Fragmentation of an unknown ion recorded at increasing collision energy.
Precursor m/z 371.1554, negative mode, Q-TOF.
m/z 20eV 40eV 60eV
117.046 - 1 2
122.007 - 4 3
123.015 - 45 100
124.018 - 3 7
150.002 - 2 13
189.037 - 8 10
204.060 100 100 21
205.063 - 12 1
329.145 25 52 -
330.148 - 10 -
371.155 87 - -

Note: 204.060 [C10H10N3S-] is the top peak at low CE, replaced by 123.015 [C6H5NS-] once the energy is high.
{"adduct": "[M-H]-", "formula": "C19H24N4O2S", "smiles": "CC(=O)NC1(C(=O)Nc2ccc(Sc3nccn3C)cc2)CCCCC1"}
